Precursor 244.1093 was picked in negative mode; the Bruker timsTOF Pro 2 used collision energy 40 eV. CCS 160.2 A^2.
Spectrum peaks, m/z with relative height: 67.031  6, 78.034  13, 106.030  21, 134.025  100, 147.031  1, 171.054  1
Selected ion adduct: [M-H]-. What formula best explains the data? C13H15N3O2. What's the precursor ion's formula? C13H14N3O2-. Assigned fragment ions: 134.025 C7H4NO2-; 106.030 C6H4NO-; 78.034 C5H4N-; 67.031 C3H3N2-. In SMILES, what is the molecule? COc1ccc(NC(=O)CCn2cccn2)cc1.
